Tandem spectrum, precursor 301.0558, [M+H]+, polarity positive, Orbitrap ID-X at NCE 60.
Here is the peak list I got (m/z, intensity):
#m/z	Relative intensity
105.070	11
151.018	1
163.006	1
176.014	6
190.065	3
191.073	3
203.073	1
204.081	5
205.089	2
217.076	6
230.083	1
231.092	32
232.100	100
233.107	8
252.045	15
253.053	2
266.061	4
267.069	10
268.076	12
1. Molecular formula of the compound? C16H13ClN2S
2. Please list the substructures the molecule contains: aniline nitrogen; benzene ring; aryl chloride
3. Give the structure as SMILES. Cc1ccccc1C1=NCC(=S)Nc2ccc(Cl)cc21
